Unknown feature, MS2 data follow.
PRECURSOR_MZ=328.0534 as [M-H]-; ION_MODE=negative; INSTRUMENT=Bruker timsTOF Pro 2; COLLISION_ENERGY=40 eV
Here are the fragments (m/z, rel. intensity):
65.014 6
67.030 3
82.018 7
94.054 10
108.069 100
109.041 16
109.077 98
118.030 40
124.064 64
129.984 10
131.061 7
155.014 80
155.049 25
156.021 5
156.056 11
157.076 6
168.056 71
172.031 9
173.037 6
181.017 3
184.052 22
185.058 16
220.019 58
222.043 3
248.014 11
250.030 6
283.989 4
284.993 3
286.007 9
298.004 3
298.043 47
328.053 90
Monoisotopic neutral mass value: 329.0601. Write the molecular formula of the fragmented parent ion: C13H15ClN3O3S-. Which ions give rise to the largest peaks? 298.043 C12H13ClN3O2S-, 286.007 C10H9ClN3O3S-, 248.014 C10H6N3O3S-, 220.019 C9H6N3O2S-, 118.030 C7H4NO-, 109.077 C6H9N2-, 108.069 C6H8N2-, 94.054 C5H6N2-. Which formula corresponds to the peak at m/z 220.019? C9H6N3O2S-. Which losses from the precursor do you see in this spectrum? CH2O (formaldehyde) to 298.043, C3H6 (propene) to 286.007. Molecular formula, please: C13H16ClN3O3S. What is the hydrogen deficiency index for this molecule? 7. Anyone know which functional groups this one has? alcohol, aniline nitrogen, sulfonamide, benzene ring, imidazole, aryl chloride. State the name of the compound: N-[2-chloro-3-(hydroxymethyl)phenyl]-1-(propan-2-yl)-1H-imidazole-4-sulfonamide. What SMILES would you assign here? C(C)(C)n1cnc(S(=O)(=O)Nc2cccc(CO)c2Cl)c1.
